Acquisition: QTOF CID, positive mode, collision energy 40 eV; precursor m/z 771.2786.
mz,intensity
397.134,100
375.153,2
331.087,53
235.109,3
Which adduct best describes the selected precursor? [2M+Na]+
Which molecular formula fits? C20H20F2N2O3
Total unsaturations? 11
